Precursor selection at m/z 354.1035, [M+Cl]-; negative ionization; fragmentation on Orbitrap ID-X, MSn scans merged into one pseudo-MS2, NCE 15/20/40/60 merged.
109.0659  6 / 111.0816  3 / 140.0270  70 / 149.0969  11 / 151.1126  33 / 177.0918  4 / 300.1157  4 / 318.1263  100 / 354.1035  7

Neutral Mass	319.1339
Candidate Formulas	C11H21F4N3OS (-0.1 ppm), C18H22ClNO2 (+0.6 ppm), C13H25ClF3NS (-2.3 ppm); 20 CHNOPSFCl formulas within 5 ppm
Formula	C18H22ClNO2
Precursor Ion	C18H22Cl2NO2-
Fragments	318.1263 C18H21ClNO2-, 300.1157 C18H19ClNO-, 177.0918 C11H13O2-, 151.1126 C10H15O-, 149.0969 C10H13O-, 140.0270 C7H7ClN-, 109.0659 C7H9O-
Name	N-(3-chloro-2-methylphenyl)-4,7,7-trimethyl-3-oxobicyclo[2.2.1]heptane-1-carboxamide
Smiles	Cc1c(Cl)cccc1NC(=O)C12CCC(C)(C(=O)C1)C2(C)C
